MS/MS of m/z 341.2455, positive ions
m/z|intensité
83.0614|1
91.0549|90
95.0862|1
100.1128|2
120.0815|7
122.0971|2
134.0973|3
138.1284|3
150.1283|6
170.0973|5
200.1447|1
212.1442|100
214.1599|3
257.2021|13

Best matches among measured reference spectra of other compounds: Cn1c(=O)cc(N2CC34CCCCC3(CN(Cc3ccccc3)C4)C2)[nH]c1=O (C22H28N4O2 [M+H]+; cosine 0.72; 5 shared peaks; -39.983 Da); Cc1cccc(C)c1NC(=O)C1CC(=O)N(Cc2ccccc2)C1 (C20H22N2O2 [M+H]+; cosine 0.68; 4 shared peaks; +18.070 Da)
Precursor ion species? [M+H]+
Best-fit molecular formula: C19H28N6
What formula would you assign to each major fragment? 257.2021 C17H25N2+, 212.1442 C15H18N+, 170.0973 C12H12N+, 150.1283 C10H16N+, 138.1284 C9H16N+, 134.0973 C9H12N+, 120.0815 C8H10N+, 91.0549 C7H7+
Neutral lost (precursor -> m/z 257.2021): C2H4N4
Best-matching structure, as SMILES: CC(NC1CCCC2CN(Cc3ccccc3)CC21)c1nnnn1C
Instrument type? Bruker timsTOF Pro 2
Collision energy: 40 eV
Collision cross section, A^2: 180.7
